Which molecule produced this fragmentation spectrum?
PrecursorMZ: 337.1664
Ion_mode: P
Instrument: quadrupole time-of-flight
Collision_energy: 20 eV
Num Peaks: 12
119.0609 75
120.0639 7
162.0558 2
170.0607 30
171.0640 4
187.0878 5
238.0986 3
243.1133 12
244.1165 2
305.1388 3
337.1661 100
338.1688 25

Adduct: [M+H]+
Formula: C19H20N4O2
Groups: amide; methoxy; benzene ring; pyridine; pyrrolidine; imidazole
Name: 6-[(4R)-2-(1H-imidazol-2-yl)-4-methoxypyrrolidine-1-carbonyl]-4-methylquinoline
Smiles: COC1CC(c2ncc[nH]2)N(C(=O)c2ccc3nccc(C)c3c2)C1
